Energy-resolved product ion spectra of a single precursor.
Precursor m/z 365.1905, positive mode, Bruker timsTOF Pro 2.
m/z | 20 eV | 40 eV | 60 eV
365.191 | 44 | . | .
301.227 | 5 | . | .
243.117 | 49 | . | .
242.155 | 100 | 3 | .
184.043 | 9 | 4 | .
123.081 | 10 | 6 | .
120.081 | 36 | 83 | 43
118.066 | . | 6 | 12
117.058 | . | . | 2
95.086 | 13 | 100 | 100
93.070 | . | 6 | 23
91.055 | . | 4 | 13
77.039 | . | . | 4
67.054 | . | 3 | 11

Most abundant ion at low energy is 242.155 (C16H20NO+); at high energy it is 95.086 (C7H11+).
Adduct: [M+H]+
Fragments: 242.155 C16H20NO+; 120.081 C8H10N+; 118.066 C8H8N+; 95.086 C7H11+; 93.070 C7H9+; 91.055 C7H7+; 67.054 C5H7+
Formula: C19H28N2O3S
Smiles: CC(C)NS(=O)(=O)Cc1ccccc1CNC(=O)C1CC2CCC1C2
